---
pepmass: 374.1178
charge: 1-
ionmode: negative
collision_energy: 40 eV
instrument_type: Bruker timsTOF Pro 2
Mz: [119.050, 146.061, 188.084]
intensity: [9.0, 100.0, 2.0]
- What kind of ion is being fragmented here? [M+HCOO]-
- Candidate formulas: C17H19N3O2S (-0.6 ppm), C9H18ClF2N7O2 (+5.3 ppm), C14H17F6NO (-5.6 ppm); 54 CHNOPSFCl formulas within 10 ppm
- What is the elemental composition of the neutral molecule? C17H19N3O2S
- What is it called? 1-[(1-benzofuran-2-yl)methyl]-3-[2-(5-methyl-1,3-thiazol-2-yl)propan-2-yl]urea
- Give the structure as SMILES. Cc1cnc(C(C)(C)NC(=O)NCc2cc3ccccc3o2)s1
